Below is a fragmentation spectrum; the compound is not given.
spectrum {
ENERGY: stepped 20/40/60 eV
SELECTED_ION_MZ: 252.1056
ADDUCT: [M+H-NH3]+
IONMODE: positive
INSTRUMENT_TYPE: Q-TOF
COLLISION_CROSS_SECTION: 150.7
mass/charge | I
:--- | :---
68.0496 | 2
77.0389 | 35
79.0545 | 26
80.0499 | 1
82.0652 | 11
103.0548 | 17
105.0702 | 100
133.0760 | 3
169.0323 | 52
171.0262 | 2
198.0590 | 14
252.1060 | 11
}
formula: C13H20N2O2S
groups: primary amine; sulfonamide; benzene ring; piperidine
name: 1-(2,4-dimethylbenzenesulfonyl)piperidin-4-amine
smiles: Cc1ccc(S(=O)(=O)N2CCC(N)CC2)c(C)c1
